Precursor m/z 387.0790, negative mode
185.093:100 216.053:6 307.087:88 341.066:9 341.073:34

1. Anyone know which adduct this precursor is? [M+HCOO]-
2. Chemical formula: C15H19ClN2O3S
3. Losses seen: CH2O2 (formic acid from the adduct) to 341.073
4. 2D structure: c1(Cl)ccc(CSCC(=O)N2CCC(O)(C(N)=O)CC2)cc1
5. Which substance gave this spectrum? 1-(2-{[(4-chlorophenyl)methyl]sulfanyl}acetyl)-4-hydroxypiperidine-4-carboxamide
6. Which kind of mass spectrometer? Bruker timsTOF Pro 2
7. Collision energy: 20 eV
8. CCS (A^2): 190.4
